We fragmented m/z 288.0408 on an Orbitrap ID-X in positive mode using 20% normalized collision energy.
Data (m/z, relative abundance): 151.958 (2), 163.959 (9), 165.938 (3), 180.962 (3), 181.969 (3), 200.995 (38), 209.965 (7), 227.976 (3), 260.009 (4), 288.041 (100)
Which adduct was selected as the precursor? [M+Na]+. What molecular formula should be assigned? C13H12ClNO3. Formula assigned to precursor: C13H12ClNNaO3+. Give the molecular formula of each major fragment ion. 260.009 C11H8ClNNaO3+. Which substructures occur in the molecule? ester, benzene ring, pyridine, aryl chloride. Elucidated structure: CCOC(=O)COc1ccc(Cl)c2cccnc12.
